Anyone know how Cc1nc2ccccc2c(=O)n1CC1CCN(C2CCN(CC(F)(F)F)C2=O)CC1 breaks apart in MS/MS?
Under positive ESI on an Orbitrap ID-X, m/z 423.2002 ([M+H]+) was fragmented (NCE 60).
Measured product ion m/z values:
56.0494 4 C3H6N+
69.0697 5 C5H9+
82.0649 5 C5H8N+
97.0884 7 C6H11N+
124.1118 10 C8H14N+
167.0789 8 C6H10F3N2+
195.0738 17 C7H10F3N2O+
263.1363 100 C12H18F3N2O+
